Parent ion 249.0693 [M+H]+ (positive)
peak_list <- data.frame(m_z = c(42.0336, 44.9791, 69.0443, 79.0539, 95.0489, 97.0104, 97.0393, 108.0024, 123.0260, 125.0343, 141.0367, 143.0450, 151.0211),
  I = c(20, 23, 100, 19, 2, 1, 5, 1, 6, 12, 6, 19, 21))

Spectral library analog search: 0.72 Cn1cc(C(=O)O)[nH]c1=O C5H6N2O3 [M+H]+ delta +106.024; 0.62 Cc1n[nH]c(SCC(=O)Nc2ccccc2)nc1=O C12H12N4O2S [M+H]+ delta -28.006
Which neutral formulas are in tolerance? C12H12N2O2S (+0.3 ppm), C9H16ClF3S (+2.8 ppm), C7H15F3N2S2 (-3.4 ppm), C9H13FN2O3S (-4.3 ppm); 14 CHNOPSFCl formulas within 5 ppm
What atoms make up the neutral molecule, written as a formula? C12H12N2O2S
Which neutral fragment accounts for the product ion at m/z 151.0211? C4H6N2O
Chemical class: Organic oxygen compounds > Organooxygen compounds > Carbonyl compounds
Connectivity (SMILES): CSc1ccc(C(=O)c2[nH]c(=O)[nH]c2C)cc1
Annotated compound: Enoximone
Instrument: Orbitrap ID-X
Which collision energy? NCE 60
